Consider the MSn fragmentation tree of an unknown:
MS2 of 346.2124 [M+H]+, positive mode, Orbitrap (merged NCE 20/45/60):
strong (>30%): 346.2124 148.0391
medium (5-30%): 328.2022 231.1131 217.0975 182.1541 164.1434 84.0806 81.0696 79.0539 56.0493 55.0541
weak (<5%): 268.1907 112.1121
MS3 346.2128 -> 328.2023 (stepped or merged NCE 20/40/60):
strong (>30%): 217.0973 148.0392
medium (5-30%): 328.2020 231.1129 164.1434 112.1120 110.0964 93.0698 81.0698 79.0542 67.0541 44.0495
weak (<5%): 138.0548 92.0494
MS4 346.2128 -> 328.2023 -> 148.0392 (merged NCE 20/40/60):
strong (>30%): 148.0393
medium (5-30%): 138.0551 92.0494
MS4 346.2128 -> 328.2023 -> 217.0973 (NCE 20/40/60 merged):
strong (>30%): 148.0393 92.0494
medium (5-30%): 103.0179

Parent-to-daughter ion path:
C19H28N3O3+ -(H2O)-> C19H26N3O2+ -(C11H20N2)-> C8H6NO2+
C19H28N3O3+ -(H2O)-> C19H26N3O2+ -(C7H13N)-> C12H13N2O2+
What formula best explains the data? C19H27N3O3. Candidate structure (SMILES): NC(=O)c1cccc(C(=O)NC2CCN(C3CCCCC3O)CC2)c1.
